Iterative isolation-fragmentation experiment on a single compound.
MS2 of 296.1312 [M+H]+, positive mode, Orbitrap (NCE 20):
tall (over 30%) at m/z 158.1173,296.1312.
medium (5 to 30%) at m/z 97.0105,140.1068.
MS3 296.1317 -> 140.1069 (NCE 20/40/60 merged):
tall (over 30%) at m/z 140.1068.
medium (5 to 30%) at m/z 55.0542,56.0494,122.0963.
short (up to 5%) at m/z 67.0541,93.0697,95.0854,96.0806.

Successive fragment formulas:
C15H22NO3S+ -(C7H8O2S)-> C8H14NO+
Molecular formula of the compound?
C15H21NO3S
SMILES:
O=C(O)CCC1CCN(C(=O)CCc2cccs2)CC1
